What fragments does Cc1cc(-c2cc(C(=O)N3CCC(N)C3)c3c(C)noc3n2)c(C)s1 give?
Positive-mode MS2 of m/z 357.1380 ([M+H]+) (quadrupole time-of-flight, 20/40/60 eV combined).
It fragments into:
298.065 100 C15H12N3O2S+
357.138 100 C18H21N4O2S+
186.035 26
161.036 18 C8H5N2O2+
273.069 16 C14H13N2O2S+
288.080 16 C14H14N3O2S+
287.072 15 C14H13N3O2S+
326.096 15 C17H16N3O2S+
300.069 13
176.047 10 C8H6N3O2+
257.038 10 C13H9N2O2S+
202.032 8
329.106 7 C16H17N4O2S+
314.095 7 C16H16N3O2S+
188.047 6 C9H6N3O2+
227.060 6
